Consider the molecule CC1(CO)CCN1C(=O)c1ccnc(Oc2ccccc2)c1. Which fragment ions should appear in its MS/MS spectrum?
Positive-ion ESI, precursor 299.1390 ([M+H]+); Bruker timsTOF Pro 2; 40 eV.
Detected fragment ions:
mz 171.0684 abund 1.00
mz 227.0820 abund 0.56
mz 170.0605 abund 0.06
mz 143.0739 abund 0.06
mz 215.0815 abund 0.05
mz 142.0656 abund 0.04
mz 115.0545 abund 0.03
mz 198.0553 abund 0.02
